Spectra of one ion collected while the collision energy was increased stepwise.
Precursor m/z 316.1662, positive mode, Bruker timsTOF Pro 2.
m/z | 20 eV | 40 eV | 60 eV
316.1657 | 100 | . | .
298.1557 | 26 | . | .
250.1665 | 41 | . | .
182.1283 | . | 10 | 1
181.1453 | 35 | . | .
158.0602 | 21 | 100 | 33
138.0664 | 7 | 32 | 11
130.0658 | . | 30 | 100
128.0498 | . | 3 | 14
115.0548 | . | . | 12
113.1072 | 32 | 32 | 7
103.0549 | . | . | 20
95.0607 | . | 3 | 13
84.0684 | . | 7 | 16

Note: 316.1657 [C17H22N3O3+] is the top peak at low CE, replaced by 130.0658 [C9H8N+] once the energy is high.
1. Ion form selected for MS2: [M+H]+
2. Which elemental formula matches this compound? C17H21N3O3
3. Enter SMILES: NC(=O)CC1(O)CCCN(Cc2cc3ccccc3[nH]c2=O)C1
